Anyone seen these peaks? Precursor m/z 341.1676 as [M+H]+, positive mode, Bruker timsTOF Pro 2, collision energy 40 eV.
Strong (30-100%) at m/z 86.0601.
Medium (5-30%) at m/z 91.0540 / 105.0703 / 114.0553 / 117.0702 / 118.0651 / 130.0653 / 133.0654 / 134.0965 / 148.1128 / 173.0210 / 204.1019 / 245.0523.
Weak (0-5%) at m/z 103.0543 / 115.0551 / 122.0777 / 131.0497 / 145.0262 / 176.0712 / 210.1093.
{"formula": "C17H22F2N2O3", "diagnostic_ions": "91.0540 = benzyl/tropylium", "smiles": "C(C)(F)(F)CCNC(=O)C1OCC(=O)N(CC)C1c1ccccc1", "name": "(2S,3R)-N-(3,3-difluorobutyl)-4-ethyl-5-oxo-3-phenylmorpholine-2-carboxamide"}
